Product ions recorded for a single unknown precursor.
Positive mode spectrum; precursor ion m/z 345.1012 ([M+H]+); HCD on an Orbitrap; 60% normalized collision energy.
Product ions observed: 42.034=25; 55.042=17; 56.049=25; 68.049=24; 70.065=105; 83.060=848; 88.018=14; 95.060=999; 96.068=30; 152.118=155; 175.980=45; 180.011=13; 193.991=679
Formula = C16H16N4O3S
Smiles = Cn1nccc1CN(C(=O)c1cc2scc(C(=O)O)c2[nH]1)C1CC1
